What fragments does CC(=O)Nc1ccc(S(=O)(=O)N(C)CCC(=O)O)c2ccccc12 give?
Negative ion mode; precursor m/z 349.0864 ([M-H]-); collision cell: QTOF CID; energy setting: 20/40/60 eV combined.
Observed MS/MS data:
mz: [142.066,168.045,170.085,183.069,184.077,213.104,235.055,277.065,307.076,349.087]
intensity: [5,4,4,8,13,31,4,100,5,11]
assignment: ["C10H8N-","C11H6NO-",null,null,"C12H10NO-",null,"C11H11N2O2S-","C13H13N2O3S-","C14H15N2O4S-","C16H17N2O5S-"]
Ion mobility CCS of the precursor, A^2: 170.3
